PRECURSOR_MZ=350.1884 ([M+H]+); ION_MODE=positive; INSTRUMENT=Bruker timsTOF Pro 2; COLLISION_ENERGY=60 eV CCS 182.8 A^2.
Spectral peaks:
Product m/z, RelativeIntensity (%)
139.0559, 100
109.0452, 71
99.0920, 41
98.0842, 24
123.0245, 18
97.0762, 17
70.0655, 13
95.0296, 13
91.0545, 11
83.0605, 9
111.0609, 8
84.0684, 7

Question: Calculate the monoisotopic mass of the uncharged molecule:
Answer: 349.1802
Question: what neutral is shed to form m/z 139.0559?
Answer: C10H17N3O2
Question: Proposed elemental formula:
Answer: C18H24FN3O3
Question: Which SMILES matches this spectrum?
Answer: C=CCNC(=O)CN1CCN(C(C(=O)OC)c2ccc(F)cc2)CC1
Question: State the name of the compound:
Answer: methyl 2-(4-fluorophenyl)-2-(4-{[(prop-2-en-1-yl)carbamoyl]methyl}piperazin-1-yl)acetate
